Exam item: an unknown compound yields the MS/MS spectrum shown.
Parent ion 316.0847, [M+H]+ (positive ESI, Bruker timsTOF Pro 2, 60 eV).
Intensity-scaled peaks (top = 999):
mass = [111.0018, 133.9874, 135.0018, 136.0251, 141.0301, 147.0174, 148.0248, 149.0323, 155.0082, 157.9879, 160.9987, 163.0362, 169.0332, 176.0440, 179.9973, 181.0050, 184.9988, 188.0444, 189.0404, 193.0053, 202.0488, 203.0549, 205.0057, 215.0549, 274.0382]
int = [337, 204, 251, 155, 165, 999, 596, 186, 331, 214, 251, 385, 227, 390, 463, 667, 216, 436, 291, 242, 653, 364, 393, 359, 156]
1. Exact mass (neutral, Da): 315.0766
2. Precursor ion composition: C12H13F3N5S+
3. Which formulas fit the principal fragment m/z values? 181.0050 C5H4F3N2S+, 179.9973 C5H3F3N2S+, 148.0248 C5H3F3N2+, 147.0174 C5H2F3N2+, 111.0018 C4H3N2S+
4. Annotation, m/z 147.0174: C5H2F3N2+
5. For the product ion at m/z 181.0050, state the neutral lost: C7H9N3
6. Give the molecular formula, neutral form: C12H12F3N5S
7. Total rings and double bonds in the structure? 8
8. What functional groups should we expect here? pyrimidine; trifluoromethyl
9. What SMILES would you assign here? C1CCc2nnc(Sc3nccc(C(F)(F)F)n3)n2CC1
